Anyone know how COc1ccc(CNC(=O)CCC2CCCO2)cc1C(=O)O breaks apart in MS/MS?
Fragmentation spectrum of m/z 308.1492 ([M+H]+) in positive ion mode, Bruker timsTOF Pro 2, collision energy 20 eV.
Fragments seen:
HIGH (over 30%)	165.056 [C9H9O3+]
MID (5 to 30%)	308.150 [C16H22NO5+], 290.139 [C16H20NO4+], 127.076 [C7H11O2+]
Collision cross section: 172.1
